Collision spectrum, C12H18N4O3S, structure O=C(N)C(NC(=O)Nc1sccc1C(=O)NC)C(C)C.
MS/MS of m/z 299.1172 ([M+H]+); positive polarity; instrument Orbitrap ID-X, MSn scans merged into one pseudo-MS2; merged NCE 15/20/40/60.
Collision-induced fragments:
strong (>30%): 72.0807 151.9800 117.1021 126.0007 183.0223 55.0542
medium (5-30%): 54.0338 80.0130 157.0429 57.0573 95.9902 52.0181 58.0287 207.0587 251.0485
weak (<5%): 250.0645
